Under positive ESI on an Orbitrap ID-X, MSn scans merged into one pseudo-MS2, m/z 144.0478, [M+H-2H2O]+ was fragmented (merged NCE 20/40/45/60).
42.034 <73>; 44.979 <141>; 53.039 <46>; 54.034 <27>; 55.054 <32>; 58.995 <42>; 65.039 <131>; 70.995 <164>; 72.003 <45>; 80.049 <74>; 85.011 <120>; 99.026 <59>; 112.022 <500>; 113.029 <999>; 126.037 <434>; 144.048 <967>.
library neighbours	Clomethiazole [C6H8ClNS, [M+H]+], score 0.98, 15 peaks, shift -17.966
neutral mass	179.0616
formula	C6H13NO3S
precursor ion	C6H10NOS+
fragments	126.037 C6H8NS+, 113.029 C5H7NS+, 112.022 C5H6NS+, 70.995 C3H3S+, 44.979 CHS+
neutral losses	H2O (water) to 126.037
groups	carboxylic acid; alcohol; primary amine; thioether
smiles	NC(CSCCCO)C(=O)O
name	Fudosteine
